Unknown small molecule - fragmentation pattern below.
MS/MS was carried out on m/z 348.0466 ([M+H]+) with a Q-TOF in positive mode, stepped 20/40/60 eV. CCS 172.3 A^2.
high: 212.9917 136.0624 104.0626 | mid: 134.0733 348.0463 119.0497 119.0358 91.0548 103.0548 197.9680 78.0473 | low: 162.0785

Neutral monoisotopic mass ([M+H]+): 348.0466 - 1.0073 = 347.0393 Da
The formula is C14H14BrN5O (+3.3 ppm, RDBE 10).
Product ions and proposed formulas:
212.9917 C9H10BrO+, loss of C5H5N5
136.0624 C5H6N5+, loss of C9H9BrO; protonated adenine
119.0358 C5H3N4+, loss of C9H12BrNO
104.0626 C8H8+, loss of C6H7BrN5O
103.0548 C8H7+, loss of C6H8BrN5O
91.0548 C7H7+, loss of C7H8BrN5O; benzyl/tropylium
78.0473 C6H6+, loss of C8H9BrN5O
Portions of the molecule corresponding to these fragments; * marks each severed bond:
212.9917 *C(C)c1ccc(Br)cc1OC
136.0624 *Nc1ncnc2nc[nH]c12
119.0358 *c1ncnc2nc[nH]c12
This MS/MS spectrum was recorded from COc1cc(Br)ccc1C(C)Nc1ncnc2nc[nH]c12, which has the formula C14H14BrN5O.
